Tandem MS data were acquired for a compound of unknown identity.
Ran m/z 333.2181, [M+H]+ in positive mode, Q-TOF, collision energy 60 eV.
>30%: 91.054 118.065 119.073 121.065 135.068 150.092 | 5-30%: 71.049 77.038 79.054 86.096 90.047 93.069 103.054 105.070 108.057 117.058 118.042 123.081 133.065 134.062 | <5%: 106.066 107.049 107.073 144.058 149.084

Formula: C19H28N2O3
Smiles: COc1ccc(C(CNC(=O)C2(O)CCC2)N2CCCCC2)cc1
Name: 1-hydroxy-N-[2-(4-methoxyphenyl)-2-(piperidin-1-yl)ethyl]cyclobutane-1-carboxamide
